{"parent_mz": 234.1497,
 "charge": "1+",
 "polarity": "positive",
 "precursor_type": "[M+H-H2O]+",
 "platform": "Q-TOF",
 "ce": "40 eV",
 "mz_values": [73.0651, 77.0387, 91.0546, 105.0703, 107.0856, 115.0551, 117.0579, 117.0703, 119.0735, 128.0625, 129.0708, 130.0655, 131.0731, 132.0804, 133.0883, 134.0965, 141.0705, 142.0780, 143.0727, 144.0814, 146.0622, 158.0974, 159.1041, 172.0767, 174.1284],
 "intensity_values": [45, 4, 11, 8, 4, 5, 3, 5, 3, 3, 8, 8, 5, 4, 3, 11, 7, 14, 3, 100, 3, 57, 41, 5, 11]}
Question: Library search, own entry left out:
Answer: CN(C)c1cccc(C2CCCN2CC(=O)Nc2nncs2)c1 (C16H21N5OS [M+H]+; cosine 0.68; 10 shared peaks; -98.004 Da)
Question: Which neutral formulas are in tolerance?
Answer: C11H22FNO4 (-1.2 ppm), C14H21NO3 (+3.4 ppm), C12H23F2NS (+4.2 ppm); 8 CHNOPSFCl formulas within 10 ppm
Question: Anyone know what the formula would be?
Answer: C14H21NO3
Question: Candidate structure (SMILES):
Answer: c1(C)cc(C)c(CO)cc1NC(=O)C(C)(C)OC
Question: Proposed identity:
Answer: N-[5-(hydroxymethyl)-2,4-dimethylphenyl]-2-methoxy-2-methylpropanamide
